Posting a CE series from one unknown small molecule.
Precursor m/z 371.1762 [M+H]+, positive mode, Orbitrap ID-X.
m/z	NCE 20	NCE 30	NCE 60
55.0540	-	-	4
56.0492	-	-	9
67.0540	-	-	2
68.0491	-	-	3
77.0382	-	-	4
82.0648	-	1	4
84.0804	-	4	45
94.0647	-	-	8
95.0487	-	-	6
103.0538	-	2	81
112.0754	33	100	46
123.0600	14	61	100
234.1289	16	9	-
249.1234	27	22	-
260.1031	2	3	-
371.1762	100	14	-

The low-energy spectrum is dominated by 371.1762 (C21H24FN2O3+), the high-energy spectrum by 123.0600 (C8H8F+).
{"formula": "C21H23FN2O3", "smiles": "C(C)(c1ccccc1F)N1CCC(C(=O)Nc2ccc3c(c2)OCO3)CC1"}
